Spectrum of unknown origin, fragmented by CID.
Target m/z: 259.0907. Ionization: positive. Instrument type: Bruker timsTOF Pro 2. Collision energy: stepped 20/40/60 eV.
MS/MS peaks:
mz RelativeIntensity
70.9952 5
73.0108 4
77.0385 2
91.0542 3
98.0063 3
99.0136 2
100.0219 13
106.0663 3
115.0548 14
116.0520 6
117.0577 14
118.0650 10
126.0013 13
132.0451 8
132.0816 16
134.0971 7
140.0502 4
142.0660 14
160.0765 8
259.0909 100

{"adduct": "[M+H]+", "fragments": "142.0660 C10H8N+; 132.0816 C9H10N+; 126.0013 C5H4NOS+; 117.0577 C8H7N+; 115.0548 C9H7+", "formula": "C14H14N2OS", "groups": "amide, benzene ring, thiazole", "smiles": "Cc1ncsc1C(=O)N1c2ccccc2CC1C"}
